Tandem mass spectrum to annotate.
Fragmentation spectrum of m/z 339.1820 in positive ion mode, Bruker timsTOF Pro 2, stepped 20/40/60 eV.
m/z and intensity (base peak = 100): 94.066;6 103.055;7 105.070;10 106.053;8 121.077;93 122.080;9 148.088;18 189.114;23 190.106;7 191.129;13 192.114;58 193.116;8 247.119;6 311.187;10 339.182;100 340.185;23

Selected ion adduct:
[M+H]+
What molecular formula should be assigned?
C19H22N4O2
SMILES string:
Cc1ccccc1C1C(=O)NCCN1C(=O)c1cc(N(C)C)ccn1
